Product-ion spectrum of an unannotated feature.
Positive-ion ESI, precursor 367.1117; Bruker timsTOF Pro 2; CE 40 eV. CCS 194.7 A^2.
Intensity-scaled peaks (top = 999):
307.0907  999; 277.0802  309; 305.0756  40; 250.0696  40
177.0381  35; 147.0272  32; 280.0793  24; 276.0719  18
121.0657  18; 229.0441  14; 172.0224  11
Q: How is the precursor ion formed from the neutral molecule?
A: [M+H]+
Q: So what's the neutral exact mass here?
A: 366.1038
Q: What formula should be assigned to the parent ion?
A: C20H19N2O3S+
Q: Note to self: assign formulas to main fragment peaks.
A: 307.0907 C18H15N2OS+; 305.0756 C18H13N2OS+; 277.0802 C17H13N2S+
Q: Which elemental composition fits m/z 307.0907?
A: C18H15N2OS+
Q: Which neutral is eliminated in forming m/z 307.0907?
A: C2H4O2
Q: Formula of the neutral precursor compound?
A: C20H18N2O3S
Q: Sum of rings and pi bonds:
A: 13
Q: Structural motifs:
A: amide; methoxy; benzene ring; thiazole
Q: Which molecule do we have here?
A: N-[4-(1,3-dihydro-2-benzofuran-5-yl)-1,3-thiazol-2-yl]-2-methoxy-2-phenylacetamide
Q: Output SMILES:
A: COC(C(=O)Nc1nc(-c2ccc3c(c2)COC3)cs1)c1ccccc1
